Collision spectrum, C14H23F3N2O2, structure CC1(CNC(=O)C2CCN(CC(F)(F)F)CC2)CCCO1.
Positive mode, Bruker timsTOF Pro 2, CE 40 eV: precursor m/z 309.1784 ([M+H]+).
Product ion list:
- ABUNDANT: 166.084 194.079
- LESS ABUNDANT: 99.081 112.037 138.053 176.068
- LOW ABUNDANCE: 81.070 106.065 110.021 112.076 136.057 150.053 164.069 166.048 210.149
